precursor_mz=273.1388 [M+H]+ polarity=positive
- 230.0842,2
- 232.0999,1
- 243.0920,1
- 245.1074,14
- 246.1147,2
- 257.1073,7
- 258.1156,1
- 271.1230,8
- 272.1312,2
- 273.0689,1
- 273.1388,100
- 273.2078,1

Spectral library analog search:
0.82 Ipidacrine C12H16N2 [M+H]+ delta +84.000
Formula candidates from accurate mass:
C19H16N2 (+0.6 ppm), C8H21FN4O3S (-1.2 ppm), C11H20N4O2S (+3.0 ppm), C8H19ClF2N6 (-4.6 ppm); 9 CHNOPSFCl formulas within 5 ppm
Which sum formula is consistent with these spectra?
C19H16N2
Major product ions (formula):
257.1073 C18H13N2+; 245.1074 C17H13N2+
Compound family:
Indoles and derivatives
NP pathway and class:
Alkaloids / Tryptophan alkaloids / Carboline alkaloids
Assigned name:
Sempervirene
SMILES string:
c1ccc2nc3c4cc5c(cn4ccc-3c2c1)CCCC5
MS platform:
Orbitrap ID-X
Energy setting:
NCE 60
